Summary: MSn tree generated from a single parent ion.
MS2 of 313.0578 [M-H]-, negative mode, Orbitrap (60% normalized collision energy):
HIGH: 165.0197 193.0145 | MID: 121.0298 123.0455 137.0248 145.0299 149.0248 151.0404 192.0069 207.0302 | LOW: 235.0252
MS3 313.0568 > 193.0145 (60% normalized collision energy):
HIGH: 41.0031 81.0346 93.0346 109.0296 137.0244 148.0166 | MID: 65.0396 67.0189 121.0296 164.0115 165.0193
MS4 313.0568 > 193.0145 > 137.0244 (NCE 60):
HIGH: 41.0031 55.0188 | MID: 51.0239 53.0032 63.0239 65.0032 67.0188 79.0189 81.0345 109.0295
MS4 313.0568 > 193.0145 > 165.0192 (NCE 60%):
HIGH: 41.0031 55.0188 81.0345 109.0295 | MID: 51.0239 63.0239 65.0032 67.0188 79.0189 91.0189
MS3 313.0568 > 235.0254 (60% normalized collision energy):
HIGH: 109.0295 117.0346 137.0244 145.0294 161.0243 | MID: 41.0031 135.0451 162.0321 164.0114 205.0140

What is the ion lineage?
C13H13O9- -(C4H8O4)-> C9H5O5- -(C2O2)-> C7H5O3-
C13H13O9- -(C4H8O4)-> C9H5O5- -(CO)-> C8H5O4-
C13H13O9- -(C2H6O3)-> C11H7O6-
1. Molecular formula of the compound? C13H14O9
2. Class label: Benzene and substituted derivatives
3. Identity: Norbergenin
4. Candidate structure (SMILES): O=C1OC2C(OC(CO)C(O)C2O)c2c1cc(O)c(O)c2O
